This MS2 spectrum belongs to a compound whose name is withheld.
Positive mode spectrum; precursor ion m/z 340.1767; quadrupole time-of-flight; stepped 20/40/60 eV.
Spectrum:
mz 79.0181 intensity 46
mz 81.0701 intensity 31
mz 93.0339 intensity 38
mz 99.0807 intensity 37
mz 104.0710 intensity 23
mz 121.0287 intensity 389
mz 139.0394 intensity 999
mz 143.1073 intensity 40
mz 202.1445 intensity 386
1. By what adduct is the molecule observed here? [M+H]+
2. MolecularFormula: C17H25NO6
3. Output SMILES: O=C(C(C)OCC1CCCCO1)N(C)Cc1cc(C(=O)O)c(C)o1
